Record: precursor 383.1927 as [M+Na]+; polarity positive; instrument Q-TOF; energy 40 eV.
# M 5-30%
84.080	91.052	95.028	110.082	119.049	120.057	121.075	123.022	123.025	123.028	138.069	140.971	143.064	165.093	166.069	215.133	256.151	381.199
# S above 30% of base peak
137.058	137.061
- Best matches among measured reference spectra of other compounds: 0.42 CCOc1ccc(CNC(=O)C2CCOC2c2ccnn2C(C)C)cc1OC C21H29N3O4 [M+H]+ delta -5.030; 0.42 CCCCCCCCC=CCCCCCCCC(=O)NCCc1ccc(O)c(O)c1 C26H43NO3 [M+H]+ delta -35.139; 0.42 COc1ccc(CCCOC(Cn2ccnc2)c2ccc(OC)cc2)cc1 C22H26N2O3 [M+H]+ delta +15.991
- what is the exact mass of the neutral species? 360.2049
- Candidate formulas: C20H28N2O4 (-4.0 ppm), C16H32N4OS2 (+4.8 ppm), C10H29ClN8O4 (+9.6 ppm); 43 CHNOPSFCl formulas within 10 ppm
- Which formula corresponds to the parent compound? C20H28N2O4
- Do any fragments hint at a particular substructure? 84.080 = tetrahydropyridinium (piperidine type)
- Which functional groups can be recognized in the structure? carboxylic acid; amide; lactam; benzene ring
- Proposed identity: 2-({[1-(3,4-dimethylphenyl)-6-oxopiperidin-3-yl]formamido}methyl)pentanoic acid
- Any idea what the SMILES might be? CCCC(CNC(=O)C1CCC(=O)N(c2ccc(C)c(C)c2)C1)C(=O)O
